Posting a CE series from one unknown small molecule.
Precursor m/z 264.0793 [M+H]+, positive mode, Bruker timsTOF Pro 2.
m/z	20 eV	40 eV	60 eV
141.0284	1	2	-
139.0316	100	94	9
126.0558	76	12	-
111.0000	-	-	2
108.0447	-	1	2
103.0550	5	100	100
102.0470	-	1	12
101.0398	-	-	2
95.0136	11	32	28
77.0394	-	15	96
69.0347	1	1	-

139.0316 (C8H8Cl+) is most intense at low collision energy but is overtaken by 103.0550 (C8H7+) at high collision energy.
FORMULA: C14H14ClNO2
SMILES: CC(c1ccc(Cl)cc1)N(C)C(=O)c1ccoc1
